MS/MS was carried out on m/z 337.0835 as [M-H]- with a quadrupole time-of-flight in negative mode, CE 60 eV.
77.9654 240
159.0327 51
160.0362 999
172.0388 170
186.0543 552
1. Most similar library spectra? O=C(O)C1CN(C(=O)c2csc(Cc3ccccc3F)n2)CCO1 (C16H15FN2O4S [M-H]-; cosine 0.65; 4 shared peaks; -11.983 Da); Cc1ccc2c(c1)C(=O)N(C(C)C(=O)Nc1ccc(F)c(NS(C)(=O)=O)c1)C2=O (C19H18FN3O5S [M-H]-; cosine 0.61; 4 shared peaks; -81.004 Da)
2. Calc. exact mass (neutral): 338.0912
3. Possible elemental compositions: C18H20ClFOS (+0.1 ppm), C13H17F3N2O3S (-1.2 ppm), C13H18Cl2F2N4 (+9.2 ppm); 97 CHNOPSFCl formulas within 10 ppm
4. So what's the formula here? C13H17F3N2O3S
5. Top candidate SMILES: CC(Nc1ccc(S(N)(=O)=O)c(C(F)(F)F)c1)C1CCCO1
